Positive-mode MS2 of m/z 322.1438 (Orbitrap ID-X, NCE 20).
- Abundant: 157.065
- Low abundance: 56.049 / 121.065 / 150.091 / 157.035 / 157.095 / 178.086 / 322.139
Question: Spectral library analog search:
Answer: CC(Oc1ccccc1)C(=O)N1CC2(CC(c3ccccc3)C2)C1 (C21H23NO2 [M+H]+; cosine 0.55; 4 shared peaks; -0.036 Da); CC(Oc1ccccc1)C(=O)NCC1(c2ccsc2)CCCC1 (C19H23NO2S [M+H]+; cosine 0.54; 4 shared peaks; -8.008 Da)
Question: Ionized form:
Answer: [M+H]+
Question: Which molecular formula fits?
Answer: C20H19NO3
Question: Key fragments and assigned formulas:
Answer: 157.065 C11H9O+, 121.065 C8H9O+, 56.049 C3H6N+
Question: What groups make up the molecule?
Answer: amide; benzene ring; furan
Question: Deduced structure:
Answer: CC(Oc1ccccc1)C(=O)NCc1ccc(-c2ccoc2)cc1
